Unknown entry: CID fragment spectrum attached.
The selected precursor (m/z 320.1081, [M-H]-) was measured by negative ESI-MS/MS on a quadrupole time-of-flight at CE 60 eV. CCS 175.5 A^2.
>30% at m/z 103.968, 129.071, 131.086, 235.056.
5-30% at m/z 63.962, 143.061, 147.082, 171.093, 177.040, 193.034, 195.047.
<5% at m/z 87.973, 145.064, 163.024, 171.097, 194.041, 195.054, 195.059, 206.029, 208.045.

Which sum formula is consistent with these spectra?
C15H19N3O3S
Predicted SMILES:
CCCc1nnc(NS(=O)(=O)c2cccc3c2CCCC3)o1
